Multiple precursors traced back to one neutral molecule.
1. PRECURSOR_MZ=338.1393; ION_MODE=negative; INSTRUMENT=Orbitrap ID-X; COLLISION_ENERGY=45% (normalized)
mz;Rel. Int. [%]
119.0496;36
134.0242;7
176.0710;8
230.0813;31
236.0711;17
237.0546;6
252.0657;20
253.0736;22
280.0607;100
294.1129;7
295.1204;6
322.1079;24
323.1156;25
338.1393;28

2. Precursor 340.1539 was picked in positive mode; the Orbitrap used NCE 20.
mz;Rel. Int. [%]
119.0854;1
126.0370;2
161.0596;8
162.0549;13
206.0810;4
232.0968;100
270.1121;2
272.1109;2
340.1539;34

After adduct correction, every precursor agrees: 339.1466 from 338.1393 as [M-H]-; 339.1466 from 340.1539 as [M+H]+.
Formula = C20H21NO4
Fragments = from the [M-H]- precursor, 323.1156 C19H17NO4-, 322.1079 C19H16NO4-, 280.0607 C16H10NO4-, 230.0813 C13H12NO3-, 119.0496 C8H7O-
Smiles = CCCC(=O)Nc1ccc2c(c1)C(=O)CC(c1ccc(OC)cc1)O2
